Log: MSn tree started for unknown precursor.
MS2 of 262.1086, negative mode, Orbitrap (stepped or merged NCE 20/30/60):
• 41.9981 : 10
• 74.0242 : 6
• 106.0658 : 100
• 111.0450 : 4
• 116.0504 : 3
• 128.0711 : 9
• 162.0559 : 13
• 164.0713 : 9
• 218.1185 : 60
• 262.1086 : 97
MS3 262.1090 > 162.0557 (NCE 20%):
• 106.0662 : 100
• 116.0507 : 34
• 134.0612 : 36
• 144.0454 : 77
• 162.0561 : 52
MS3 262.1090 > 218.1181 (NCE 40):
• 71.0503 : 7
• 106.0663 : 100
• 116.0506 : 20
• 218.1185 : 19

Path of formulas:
C14H16NO4- -(C5H8O2)-> C9H8NO2-
C14H16NO4- -(CO2)-> C13H16NO2-
1. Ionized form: [M-H]-
2. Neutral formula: C14H17NO4
3. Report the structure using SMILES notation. Cc1ccc(C(=O)O)cc1NC(=O)COCC1CC1
